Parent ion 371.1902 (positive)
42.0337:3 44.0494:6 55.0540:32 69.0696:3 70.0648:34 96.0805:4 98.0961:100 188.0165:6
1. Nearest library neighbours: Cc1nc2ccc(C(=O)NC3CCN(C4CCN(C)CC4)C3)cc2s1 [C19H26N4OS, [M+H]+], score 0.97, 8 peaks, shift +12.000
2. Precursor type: [M+H]+
3. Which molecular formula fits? C20H26N4OS
4. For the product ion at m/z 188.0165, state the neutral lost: C10H21N3
5. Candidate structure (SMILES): CN1CCC(N2CCN(C(=O)c3ccc(-c4cccs4)nc3)CC2)CC1
6. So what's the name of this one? 1-(1-METHYLPIPERIDIN-4-YL)-4-[6-(THIOPHEN-2-YL)PYRIDINE-3-CARBONYL]PIPERAZINE
7. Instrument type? Orbitrap ID-X
8. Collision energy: NCE 60%
